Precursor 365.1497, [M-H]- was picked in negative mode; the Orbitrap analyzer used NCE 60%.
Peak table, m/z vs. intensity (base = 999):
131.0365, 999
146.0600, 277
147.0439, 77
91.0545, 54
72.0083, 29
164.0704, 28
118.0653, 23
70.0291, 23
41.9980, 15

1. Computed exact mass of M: 366.1580
2. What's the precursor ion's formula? C21H21N2O4-
3. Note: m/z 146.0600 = C9H8NO-
4. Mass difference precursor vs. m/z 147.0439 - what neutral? C12H14N2O2
5. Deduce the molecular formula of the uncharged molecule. C21H22N2O4
6. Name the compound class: Carboxylic acids and derivatives / Amino acids, peptides, and analogues
7. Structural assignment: COc1cccc2ccn(CCC(=O)NC(Cc3ccccc3)C(=O)O)c12
8. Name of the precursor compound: EiM08-13459
